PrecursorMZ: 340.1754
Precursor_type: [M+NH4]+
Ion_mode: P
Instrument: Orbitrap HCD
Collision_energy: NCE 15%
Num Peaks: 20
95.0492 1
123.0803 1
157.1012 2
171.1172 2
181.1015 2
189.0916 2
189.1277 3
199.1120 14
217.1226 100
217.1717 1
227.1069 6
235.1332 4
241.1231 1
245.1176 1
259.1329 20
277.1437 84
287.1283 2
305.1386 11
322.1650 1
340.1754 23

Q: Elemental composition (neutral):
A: C17H22O6
Q: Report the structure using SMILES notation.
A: C=C1CCC2C(OC(=O)C2(O)COC(C)=O)C2C(=C)C(O)CC12
Q: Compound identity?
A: Solstitialin A 13-acetate
Q: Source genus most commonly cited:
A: Centaurea
